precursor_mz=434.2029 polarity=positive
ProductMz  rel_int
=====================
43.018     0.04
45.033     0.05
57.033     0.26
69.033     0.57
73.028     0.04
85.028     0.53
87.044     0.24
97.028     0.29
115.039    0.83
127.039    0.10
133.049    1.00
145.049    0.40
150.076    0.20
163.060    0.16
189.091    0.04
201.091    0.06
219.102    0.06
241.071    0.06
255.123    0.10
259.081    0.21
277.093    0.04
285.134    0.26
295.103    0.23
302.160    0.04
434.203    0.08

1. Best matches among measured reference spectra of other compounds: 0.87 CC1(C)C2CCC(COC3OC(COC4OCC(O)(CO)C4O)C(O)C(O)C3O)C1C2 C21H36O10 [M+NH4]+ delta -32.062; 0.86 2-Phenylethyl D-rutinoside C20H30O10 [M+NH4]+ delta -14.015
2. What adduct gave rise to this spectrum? [M+NH4]+
3. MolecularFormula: C19H28O10
4. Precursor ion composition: C19H32NO10+
5. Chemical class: Organooxygen compounds / Carbohydrates and carbohydrate conjugates
6. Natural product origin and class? Shikimates and Phenylpropanoids > Phenylethanoids (C6-C2) > Phenylethanoids
7. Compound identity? Icariside D1
8. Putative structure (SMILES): OCC1(O)COC(OCC2OC(OCCc3ccccc3)C(O)C(O)C2O)C1O
9. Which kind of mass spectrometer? Orbitrap ID-X
10. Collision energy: merged NCE 15/20/60
